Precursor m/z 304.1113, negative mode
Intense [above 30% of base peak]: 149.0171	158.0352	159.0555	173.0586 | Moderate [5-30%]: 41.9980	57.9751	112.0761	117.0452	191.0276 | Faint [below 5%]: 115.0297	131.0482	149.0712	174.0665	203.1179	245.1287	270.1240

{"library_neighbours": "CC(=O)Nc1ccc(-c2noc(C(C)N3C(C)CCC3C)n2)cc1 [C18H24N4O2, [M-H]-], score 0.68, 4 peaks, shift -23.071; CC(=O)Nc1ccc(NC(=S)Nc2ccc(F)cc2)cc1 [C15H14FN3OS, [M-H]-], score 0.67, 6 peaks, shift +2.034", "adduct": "[M-H]-", "candidate_formulas": "C12H17F2N3O4 (-0.4 ppm), C13H21FNO4P (-2.1 ppm), C7H18ClF2N7O2 (+2.4 ppm), C15H16FN3O3 (+3.3 ppm), C15H19N3O2S (-4.0 ppm); 20 CHNOPSFCl formulas within 5 ppm", "formula": "C15H19N3O2S", "smiles": "CC(=O)Nc1ccc(NC(=S)NC(=O)C2CCCC2)cc1", "name": "N-{[4-(acetylamino)phenyl]carbamothioyl}cyclopentanecarboxamide", "instrument": "Orbitrap ID-X", "collision_energy": "60% (normalized)"}
